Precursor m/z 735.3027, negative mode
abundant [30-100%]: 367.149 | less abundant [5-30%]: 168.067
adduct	[2M-H]-
formula	C18H22F2N2O4
fragments	168.067 C8H10NO3-
rdbe	8
smiles	O=C(O)C1CCC(NC(=O)N2CCOC(c3ccc(F)c(F)c3)C2)CC1
name	4-{[2-(3,4-difluorophenyl)morpholine-4-carbonyl]amino}cyclohexane-1-carboxylic acid
instrument	Bruker timsTOF Pro 2
collision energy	40 eV
ccs	269.9
